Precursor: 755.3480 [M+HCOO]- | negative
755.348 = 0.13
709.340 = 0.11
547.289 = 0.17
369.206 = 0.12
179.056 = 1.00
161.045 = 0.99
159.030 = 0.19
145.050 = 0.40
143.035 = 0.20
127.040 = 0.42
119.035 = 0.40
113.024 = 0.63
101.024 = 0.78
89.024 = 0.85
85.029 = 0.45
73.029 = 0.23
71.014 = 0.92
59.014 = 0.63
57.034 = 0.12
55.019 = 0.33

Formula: C36H54O14
Precursor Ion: C37H55O16-
Fragments: 179.056 C6H11O6-, 161.045 C6H9O5-, 113.024 C5H5O3-, 101.024 C4H5O3-, 89.024 C3H5O3-, 85.029 C4H5O2-, 71.014 C3H3O2-, 59.014 C2H3O2-
Class: Steroid lactones
Smiles: COC1C(O)C(OC2CCC3(C=O)C(CCC4C3CCC3(C)C(C5=CC(=O)OC5)CCC43O)C2)OC(C)C1OC1OC(CO)C(O)C(O)C1O
Name: Boivinide A
Reported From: Strophanthus boivinii, Apocynum cannabinum
Instrument: Orbitrap ID-X, MSn scans merged into one pseudo-MS2
Collision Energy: merged NCE 20/30/40/60
